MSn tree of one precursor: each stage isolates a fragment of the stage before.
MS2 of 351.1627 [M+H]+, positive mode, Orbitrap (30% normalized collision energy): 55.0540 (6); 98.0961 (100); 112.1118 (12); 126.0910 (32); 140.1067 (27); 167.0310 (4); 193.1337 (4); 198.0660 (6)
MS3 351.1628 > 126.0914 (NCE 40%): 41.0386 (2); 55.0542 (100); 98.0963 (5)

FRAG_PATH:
C17H21F2N4O2+ -(C10H9F2N3O)-> C7H12NO+
So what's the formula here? C17H20F2N4O2
Enter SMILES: CC1CCCCN1C(=O)Cn1cc(COc2cc(F)cc(F)c2)nn1
